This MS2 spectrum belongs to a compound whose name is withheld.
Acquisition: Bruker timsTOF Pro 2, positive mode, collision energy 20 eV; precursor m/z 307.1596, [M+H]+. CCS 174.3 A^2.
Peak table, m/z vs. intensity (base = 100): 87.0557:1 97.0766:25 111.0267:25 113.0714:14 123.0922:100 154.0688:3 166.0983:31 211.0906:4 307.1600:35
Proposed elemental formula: C15H22N4OS
Connectivity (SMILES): Cc1ccc(CN(C)C(=O)NC(C)c2cnn(C)c2C)s1
